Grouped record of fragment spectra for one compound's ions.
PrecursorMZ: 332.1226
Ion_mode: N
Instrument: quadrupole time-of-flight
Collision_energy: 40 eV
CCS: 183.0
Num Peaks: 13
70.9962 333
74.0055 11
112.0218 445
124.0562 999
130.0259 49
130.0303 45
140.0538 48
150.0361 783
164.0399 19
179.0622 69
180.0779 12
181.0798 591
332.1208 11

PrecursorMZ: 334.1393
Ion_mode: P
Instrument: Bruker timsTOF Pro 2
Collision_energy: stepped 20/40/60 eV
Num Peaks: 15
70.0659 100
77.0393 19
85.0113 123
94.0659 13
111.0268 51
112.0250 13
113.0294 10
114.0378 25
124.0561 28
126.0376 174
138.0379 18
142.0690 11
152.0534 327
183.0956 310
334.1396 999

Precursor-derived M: 333.1299 from 332.1226 as [M-H]-, 333.1320 from 334.1393 as [M+H]+.
Elemental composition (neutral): C17H20FN3OS
Major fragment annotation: from the [M-H]- precursor, 181.0798 C9H13N2S-, 179.0622 C9H8FN2O-, 150.0361 C8H5FNO-, 124.0562 C7H7FN-, 112.0218 C5H6NS-
Tentative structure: c1c(F)ccc(NC(=O)N(C)C2CCCc3nc(C)sc32)c1C
Identify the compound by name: 1-(4-fluoro-2-methylphenyl)-3-methyl-3-(2-methyl-4,5,6,7-tetrahydro-1,3-benzothiazol-7-yl)urea
